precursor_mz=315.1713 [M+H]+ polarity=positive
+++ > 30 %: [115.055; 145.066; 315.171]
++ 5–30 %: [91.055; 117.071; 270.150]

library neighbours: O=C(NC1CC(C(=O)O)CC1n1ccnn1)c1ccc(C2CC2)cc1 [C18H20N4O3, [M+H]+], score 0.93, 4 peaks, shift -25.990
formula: C18H22N2O3
neutral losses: CH3NO (formamide (or NH3 + CO)) to 270.150
diagnostic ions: 91.055 = benzyl/tropylium
groups: amide, benzene ring, pyrrolidine
smiles: NC(=O)C12CCOCC1CN(C(=O)c1cccc(C3CC3)c1)C2
instrument: Bruker timsTOF Pro 2
collision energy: stepped 20/40/60 eV
ccs: 175.8
